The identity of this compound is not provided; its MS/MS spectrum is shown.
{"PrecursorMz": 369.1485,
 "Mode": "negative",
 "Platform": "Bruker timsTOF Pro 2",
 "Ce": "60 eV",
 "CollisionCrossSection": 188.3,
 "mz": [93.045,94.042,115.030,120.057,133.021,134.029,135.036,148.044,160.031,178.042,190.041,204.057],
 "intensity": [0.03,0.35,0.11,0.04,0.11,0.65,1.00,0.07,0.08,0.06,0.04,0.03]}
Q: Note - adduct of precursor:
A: [M-H]-
Q: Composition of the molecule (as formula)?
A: C18H19FN6O2
Q: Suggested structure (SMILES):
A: C1(CNC(=O)c2cc(F)cc3[nH]cnc23)CC(OC)CN1c1ccncn1
